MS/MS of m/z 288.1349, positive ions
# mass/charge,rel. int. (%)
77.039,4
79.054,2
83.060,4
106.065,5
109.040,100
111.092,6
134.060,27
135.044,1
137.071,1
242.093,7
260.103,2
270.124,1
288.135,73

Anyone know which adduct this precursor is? [M+H]+
Based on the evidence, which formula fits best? C15H17N3O3
Mass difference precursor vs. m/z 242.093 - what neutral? C2H6O
Note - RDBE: 9
Inferred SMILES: c1c(C)nn(CC)c1C(=O)Nc1ccc(C(=O)O)c(C)c1
Name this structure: 4-(1-ethyl-3-methyl-1H-pyrazole-5-amido)-2-methylbenzoic acid
MS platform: Bruker timsTOF Pro 2
Energy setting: stepped 20/40/60 eV
Collision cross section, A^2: 176.1
